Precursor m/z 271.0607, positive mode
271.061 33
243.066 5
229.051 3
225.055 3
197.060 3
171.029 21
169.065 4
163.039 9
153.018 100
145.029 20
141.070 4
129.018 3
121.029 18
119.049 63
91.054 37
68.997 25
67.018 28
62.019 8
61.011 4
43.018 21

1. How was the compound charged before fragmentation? [M+H]+
2. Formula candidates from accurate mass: C16H14S2 (-1.0 ppm), C8H7F5N4O (-2.1 ppm), C15H10O5 (+2.2 ppm), C7H11F5O5 (+2.8 ppm), C10H11ClF4N2 (-4.7 ppm); 18 CHNOPSFCl formulas within 5 ppm
3. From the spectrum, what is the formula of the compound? C15H10O5
4. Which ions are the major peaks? 243.066 C14H11O4+, 163.039 C9H7O3+, 153.018 C7H5O4+, 145.029 C9H5O2+, 119.049 C8H7O+
5. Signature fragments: 153.018 = flavonoid A-ring RDA ion (1,3A+)
6. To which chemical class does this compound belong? Phenylpropanoids and polyketides > Flavonoids > Flavones
7. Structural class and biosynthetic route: Shikimates and Phenylpropanoids / Flavonoids / Flavones
8. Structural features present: phenol, benzene ring
9. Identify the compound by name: apigenin
10. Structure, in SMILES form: O=c1cc(-c2ccc(O)cc2)oc2cc(O)cc(O)c12
11. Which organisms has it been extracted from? Matricaria chamomilla, Olea europaea and 565 more
12. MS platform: Orbitrap ID-X
13. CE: NCE 60%
